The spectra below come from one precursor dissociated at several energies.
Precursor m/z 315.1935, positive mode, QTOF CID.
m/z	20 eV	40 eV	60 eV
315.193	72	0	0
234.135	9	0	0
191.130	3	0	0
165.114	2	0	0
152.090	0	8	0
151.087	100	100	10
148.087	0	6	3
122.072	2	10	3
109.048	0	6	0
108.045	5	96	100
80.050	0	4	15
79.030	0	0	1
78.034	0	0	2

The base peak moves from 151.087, C8H11N2O+, at the lowest energy to 108.045, C6H6NO+, at the highest.
Which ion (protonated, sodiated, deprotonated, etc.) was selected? [M+H]+. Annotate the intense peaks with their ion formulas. 151.087 C8H11N2O+; 122.072 C6H8N3+; 108.045 C6H6NO+; 80.050 C5H6N+. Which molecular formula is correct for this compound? C16H22N6O. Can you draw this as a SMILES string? n1cccnc1N1CCN(CCNC(=O)c2cccn2C)CC1.
